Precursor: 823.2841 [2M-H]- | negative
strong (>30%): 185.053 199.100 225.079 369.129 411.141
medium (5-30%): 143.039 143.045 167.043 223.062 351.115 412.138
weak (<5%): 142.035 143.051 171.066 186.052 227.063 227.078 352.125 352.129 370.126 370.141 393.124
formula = C20H18F2N6O2
smiles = CC(=O)Nc1cc(F)c(F)cc1NC(=O)CCc1c(C)nc2c(C#N)cnn2c1C
instrument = Bruker timsTOF Pro 2
collision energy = 60 eV
ccs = 273.6
